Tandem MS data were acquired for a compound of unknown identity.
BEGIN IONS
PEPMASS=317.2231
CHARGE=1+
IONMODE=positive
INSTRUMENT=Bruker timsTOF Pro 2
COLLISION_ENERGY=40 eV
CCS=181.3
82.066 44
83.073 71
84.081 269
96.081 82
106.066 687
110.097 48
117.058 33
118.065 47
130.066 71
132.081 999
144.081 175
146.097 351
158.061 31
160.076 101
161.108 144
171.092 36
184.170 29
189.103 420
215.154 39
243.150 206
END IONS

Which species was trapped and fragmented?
[M+H]+
Molecular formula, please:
C19H28N2O2
Write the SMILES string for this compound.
CC(C)COC1CCN(C2CCc3ccccc3NC2=O)CC1
Molecule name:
3-[4-(2-methylpropoxy)piperidin-1-yl]-2,3,4,5-tetrahydro-1H-1-benzazepin-2-one
